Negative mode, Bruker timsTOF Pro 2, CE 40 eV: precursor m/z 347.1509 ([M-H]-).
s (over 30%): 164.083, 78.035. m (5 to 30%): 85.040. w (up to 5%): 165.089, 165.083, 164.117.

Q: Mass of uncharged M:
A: 348.1586
Q: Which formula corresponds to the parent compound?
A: C20H20N4O2
Q: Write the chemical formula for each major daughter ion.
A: 164.083 C8H10N3O-, 85.040 C3H5N2O-, 78.035 C5H4N-
Q: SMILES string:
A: O=C(NCCNC(=O)c1cccnc1)NCc1ccc2ccccc2c1
